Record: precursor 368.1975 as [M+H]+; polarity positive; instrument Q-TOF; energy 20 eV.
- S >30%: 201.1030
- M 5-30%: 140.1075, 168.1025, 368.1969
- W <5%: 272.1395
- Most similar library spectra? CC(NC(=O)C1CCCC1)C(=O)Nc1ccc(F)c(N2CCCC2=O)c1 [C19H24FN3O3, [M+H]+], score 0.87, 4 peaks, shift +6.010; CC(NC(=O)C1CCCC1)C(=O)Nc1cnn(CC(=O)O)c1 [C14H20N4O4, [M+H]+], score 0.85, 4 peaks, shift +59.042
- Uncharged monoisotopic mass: 367.1896
- Which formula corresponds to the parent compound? C21H25N3O3
- Contained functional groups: amide; benzene ring; pyridine
- Structure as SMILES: CC(NC(=O)C1CCCC1)C(=O)Nc1cccc(OCc2ccccn2)c1
